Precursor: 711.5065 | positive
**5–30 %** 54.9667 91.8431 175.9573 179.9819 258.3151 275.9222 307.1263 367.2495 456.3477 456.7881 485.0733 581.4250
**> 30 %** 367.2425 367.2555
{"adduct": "[2M+Na]+", "formula": "C20H32N4O", "instrument": "Bruker timsTOF Pro 2", "collision_energy": "20 eV", "ccs": "287.2"}
